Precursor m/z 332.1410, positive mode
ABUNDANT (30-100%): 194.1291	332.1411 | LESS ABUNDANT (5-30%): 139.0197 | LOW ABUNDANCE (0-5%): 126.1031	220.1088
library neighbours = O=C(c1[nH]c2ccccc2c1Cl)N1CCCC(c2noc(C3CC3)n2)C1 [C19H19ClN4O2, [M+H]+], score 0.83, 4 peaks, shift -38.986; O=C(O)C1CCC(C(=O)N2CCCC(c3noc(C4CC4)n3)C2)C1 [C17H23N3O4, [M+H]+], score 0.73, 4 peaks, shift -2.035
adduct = [M+H]+
neutral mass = 331.1332
formula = C17H18FN3O3
precursor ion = C17H19FN3O3+
smiles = O=C(c1c(O)cccc1F)N1CCCC(c2noc(C3CC3)n2)C1
instrument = Bruker timsTOF Pro 2
collision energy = 20 eV
ccs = 170.4
